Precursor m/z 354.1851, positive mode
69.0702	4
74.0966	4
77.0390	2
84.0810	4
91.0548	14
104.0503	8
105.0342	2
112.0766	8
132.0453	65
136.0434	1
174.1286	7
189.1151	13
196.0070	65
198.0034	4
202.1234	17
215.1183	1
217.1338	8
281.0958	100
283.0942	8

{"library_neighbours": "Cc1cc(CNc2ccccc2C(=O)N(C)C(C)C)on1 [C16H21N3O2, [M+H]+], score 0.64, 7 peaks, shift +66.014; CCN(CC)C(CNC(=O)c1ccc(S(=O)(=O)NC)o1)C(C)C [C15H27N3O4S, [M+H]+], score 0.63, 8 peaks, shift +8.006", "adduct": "[M+H]+", "candidate_formulas": "C17H27N3O3S (+1.4 ppm), C15H24FN7S (-5.6 ppm), C16H30Cl2FN3 (-6.4 ppm); 42 CHNOPSFCl formulas within 10 ppm", "formula": "C17H27N3O3S", "neutral_losses": "C4H11N (diethylamine) to 281.0958", "smiles": "CCN(CC)S(=O)(=O)NCc1ccc(C(=O)N2CCCCC2)cc1", "instrument": "Bruker timsTOF Pro 2", "collision_energy": "40 eV", "ccs": "189.8"}
